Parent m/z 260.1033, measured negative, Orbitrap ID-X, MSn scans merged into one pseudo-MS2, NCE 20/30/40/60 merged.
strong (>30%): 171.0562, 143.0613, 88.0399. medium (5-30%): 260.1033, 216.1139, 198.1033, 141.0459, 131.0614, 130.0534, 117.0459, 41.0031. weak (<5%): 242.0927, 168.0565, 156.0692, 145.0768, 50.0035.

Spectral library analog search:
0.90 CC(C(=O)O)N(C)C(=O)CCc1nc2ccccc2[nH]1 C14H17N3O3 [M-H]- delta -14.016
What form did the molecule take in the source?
[M-H]-
Formulas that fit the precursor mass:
C7H16N7O2P (+1.0 ppm), C8H15F4N3O2 (+2.1 ppm), C13H15N3O3 (-2.9 ppm), C13H18ClF2N (+3.8 ppm); 8 CHNOPSFCl formulas within 5 ppm
Based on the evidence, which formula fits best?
C13H15N3O3
Top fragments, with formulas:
216.1139 C12H14N3O-, 198.1033 C12H12N3-, 171.0562 C10H7N2O-, 143.0613 C9H7N2-, 131.0614 C8H7N2-, 117.0459 C7H5N2-, 88.0399 C3H6NO2-, 41.0031 C2HO-
Output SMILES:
CC(NC(=O)CCc1nc2ccccc2[nH]1)C(=O)O
